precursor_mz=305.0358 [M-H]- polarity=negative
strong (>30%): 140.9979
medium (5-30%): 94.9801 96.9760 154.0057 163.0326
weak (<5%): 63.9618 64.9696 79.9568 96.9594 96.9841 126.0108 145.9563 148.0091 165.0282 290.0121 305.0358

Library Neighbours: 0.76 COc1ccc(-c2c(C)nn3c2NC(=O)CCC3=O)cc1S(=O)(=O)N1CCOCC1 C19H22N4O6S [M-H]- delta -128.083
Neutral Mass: 306.0441
Formula: C11H15ClN2O4S
Smiles: COc1ccc(Cl)cc1NS(=O)(=O)N1CCOCC1
Instrument: Orbitrap ID-X
Collision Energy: NCE 45
